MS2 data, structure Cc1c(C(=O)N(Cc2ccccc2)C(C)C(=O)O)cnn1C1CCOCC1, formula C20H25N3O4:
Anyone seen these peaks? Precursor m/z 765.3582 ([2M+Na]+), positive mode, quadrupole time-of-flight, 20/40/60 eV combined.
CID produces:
LARGE [> 30 %]: m/z 394.174
MEDIUM [5–30 %]: m/z 233.091, 156.079
CCS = 282.2
